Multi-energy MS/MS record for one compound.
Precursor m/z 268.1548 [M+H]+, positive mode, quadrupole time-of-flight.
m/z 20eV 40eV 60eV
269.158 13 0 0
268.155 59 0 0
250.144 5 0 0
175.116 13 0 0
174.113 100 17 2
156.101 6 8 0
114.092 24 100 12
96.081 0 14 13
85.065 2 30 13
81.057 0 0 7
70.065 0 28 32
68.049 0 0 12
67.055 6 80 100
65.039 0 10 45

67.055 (C5H7+) becomes the base peak at high energy, while 174.113 (C8H16NO3+) holds that role at low energy.
FRAGMENTS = 174.113 C8H16NO3+, 114.092 C6H12NO+, 96.081 C6H10N+, 85.065 C5H9O+, 70.065 C4H8N+, 68.049 C4H6N+, 67.055 C5H7+, 65.039 C5H5+
FORMULA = C14H21NO4
SMILES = O=C(O)CCN(CC1CCCO1)C(=O)C1CC=CC1
